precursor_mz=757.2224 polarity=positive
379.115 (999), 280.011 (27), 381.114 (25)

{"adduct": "[2M+H]+", "formula": "C18H22N2O3S2", "fragments": "379.115 C18H23N2O3S2+", "smiles": "Cc1ccc(S(=O)(=O)Nc2ccc(C(=O)N3CCC(C)CC3)cc2)s1", "name": "5-methyl-N-[4-(4-methylpiperidine-1-carbonyl)phenyl]thiophene-2-sulfonamide", "instrument": "Bruker timsTOF Pro 2", "collision_energy": "40 eV", "ccs": "272.5"}
